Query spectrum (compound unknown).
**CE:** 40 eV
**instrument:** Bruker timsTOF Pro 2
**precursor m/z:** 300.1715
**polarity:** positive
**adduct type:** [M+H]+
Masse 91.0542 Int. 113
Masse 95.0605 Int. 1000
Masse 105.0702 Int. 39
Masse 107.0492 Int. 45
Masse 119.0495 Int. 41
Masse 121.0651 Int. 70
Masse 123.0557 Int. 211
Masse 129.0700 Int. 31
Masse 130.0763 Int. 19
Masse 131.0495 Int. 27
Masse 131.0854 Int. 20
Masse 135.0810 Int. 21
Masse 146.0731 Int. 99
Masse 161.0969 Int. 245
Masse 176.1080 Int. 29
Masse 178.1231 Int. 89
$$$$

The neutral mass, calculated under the [M+H]+ assumption, is 300.1715 - 1.0073 = 299.1642 Da.
Tolerance 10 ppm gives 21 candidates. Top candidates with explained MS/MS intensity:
C14H22FN3O3 -1.0 ppm, 95%
C17H21N3O2 +2.8 ppm, 97%
C12H22ClN7 +5.7 ppm, 69%
C10H18FN9O +8.0 ppm, 86%
C14H25N3O2S -8.4 ppm, 94%
Parsimony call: C17H21N3O2 (+2.8 ppm, RDBE 9) beats C14H22FN3O3, which covers the fragments equally but needs more heteroatom kinds.
Candidate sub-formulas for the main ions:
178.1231 C11H16NO+, loss of C6H6N2O
161.0969 C11H13O+, loss of C6H9N3O
146.0731 C8H8N3+, loss of C9H14O2
123.0557 C6H7N2O+, loss of C11H15NO
121.0651 C8H9O+, loss of C9H13N3O
95.0605 C5H7N2+, loss of C12H15NO2
91.0542 C7H7+, loss of C10H15N3O2; benzyl/tropylium
Our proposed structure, COc1ccccc1C1CCN(C(=O)Cc2cnn(C)c2)C1, matches the formula C17H21N3O2.
